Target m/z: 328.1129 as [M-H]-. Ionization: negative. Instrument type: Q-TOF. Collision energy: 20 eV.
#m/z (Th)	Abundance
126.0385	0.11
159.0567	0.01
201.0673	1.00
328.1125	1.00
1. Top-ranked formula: C17H19N3O2S
2. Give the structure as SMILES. O=C(Nc1ccc2c(c1)CCCC(=O)N2)c1cnc(C(C)C)s1
